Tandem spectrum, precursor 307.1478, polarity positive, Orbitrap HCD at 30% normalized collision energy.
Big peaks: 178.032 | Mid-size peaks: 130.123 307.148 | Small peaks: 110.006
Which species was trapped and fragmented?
[M+H]+
Enter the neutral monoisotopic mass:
306.1402
Suggest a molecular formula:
C16H22N2O2S
Suggested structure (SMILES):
Cc1oc(-c2cccs2)nc1CN1CCCC(CCO)C1
